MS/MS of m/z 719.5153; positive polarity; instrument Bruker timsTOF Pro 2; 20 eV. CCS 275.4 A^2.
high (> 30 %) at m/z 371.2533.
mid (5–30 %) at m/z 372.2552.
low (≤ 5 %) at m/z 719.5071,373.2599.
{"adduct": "[2M+Na]+", "formula": "C18H32N6O", "fragments": "371.2533 C18H32N6NaO+"}
